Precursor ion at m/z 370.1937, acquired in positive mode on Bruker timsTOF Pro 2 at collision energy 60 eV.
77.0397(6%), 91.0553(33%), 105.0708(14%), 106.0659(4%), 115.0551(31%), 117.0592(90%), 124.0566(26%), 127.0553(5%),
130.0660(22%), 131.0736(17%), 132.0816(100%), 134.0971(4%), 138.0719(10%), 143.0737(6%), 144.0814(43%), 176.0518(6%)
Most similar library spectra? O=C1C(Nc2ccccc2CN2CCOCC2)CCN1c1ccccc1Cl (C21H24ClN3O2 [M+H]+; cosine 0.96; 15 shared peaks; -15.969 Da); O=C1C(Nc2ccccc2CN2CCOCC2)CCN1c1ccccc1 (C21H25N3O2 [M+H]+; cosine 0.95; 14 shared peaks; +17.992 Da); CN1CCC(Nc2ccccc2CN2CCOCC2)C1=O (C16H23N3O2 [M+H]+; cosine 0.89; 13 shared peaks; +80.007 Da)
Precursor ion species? [M+H]+
Predicted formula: C21H24FN3O2
Product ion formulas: 176.0518 C10H7FNO+; 138.0719 C8H9FN+; 124.0566 C7H7FN+
Functional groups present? lactam; tertiary amine; aniline nitrogen; benzene ring; morpholine; aryl fluoride
What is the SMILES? O=C1C(Nc2ccccc2CN2CCOCC2)CCN1c1ccccc1F
